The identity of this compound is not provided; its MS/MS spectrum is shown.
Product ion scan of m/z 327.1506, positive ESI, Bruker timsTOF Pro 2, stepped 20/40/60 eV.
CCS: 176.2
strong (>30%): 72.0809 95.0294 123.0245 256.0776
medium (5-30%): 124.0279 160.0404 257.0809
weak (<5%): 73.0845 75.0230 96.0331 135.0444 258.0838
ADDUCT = [M+H]+
NEUTRAL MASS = 326.1431
PRECURSOR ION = C19H20FN2O2+
FRAGMENTS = 256.0776 C15H11FNO2+; 160.0404 C9H6NO2+; 123.0245 C7H4FO+; 95.0294 C6H4F+; 72.0809 C4H10N+
NEUTRAL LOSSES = C4H9N (pyrrolidine) to 256.0776
FORMULA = C19H19FN2O2
SMILES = Cc1cccc(NC(=O)c2cccc(F)c2)c1C(=O)N1CCCC1
